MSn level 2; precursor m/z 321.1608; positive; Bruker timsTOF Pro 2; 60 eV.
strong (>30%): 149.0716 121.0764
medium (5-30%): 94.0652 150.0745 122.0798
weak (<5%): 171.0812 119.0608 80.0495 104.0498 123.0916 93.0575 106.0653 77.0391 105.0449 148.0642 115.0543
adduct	[M+H]+
formula	C20H20N2O2
name	N-(2,4-dimethylpyridin-3-yl)-2-{5H,6H,7H-indeno[5,6-b]furan-3-yl}acetamide
smiles	Cc1ccnc(C)c1NC(=O)Cc1coc2cc3c(cc12)CCC3
